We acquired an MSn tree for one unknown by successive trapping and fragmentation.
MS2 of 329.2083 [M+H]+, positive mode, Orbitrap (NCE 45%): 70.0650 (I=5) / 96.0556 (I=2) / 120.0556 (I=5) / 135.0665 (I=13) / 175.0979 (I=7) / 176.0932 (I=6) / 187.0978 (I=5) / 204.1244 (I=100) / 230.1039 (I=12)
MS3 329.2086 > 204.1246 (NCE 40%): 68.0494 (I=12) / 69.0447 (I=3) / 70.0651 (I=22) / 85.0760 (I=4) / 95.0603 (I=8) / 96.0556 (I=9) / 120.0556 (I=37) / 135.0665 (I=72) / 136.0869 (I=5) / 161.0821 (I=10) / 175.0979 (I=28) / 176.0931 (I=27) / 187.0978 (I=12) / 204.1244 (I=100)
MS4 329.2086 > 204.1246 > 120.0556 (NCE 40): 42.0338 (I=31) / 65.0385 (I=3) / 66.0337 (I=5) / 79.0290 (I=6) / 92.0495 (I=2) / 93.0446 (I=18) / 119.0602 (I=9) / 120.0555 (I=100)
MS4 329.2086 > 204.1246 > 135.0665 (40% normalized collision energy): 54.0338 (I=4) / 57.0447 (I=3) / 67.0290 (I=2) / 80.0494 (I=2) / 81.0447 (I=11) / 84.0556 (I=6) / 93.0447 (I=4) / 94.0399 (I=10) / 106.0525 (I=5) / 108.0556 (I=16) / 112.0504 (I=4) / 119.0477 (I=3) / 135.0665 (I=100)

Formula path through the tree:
C17H25N6O+ -(C7H11NO)-> C10H14N5+ -(C4H8N2)-> C6H6N3+
C17H25N6O+ -(C7H11NO)-> C10H14N5+ -(C4H7N)-> C6H7N4+
What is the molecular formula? C17H24N6O
Molecular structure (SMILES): CC1CCCC1NC(=O)N1CCC(Nc2ccc3nccn3n2)C1
